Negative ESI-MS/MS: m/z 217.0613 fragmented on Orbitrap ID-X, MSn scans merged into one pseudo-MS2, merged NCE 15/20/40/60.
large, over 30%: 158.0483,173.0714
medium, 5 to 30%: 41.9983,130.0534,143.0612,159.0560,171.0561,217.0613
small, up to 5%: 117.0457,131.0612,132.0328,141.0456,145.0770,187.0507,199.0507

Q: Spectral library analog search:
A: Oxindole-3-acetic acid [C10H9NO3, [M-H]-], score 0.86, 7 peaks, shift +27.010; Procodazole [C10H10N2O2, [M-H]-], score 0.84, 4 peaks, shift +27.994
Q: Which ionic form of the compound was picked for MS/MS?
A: [M-H]-
Q: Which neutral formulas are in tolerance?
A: C7H14F3O2P (+1.0 ppm), C11H10N2O3 (-2.6 ppm), C6H10F4N2O2 (+3.4 ppm); 6 CHNOPSFCl formulas within 5 ppm
Q: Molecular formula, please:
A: C11H10N2O3
Q: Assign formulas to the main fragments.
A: 173.0714 C10H9N2O-, 171.0561 C10H7N2O-, 158.0483 C9H6N2O-, 143.0612 C9H7N2-, 130.0534 C8H6N2-
Q: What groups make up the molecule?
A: carboxylic acid, benzene ring
Q: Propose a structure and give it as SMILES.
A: O=C(O)CCc1nc2ccccc2[nH]c1=O
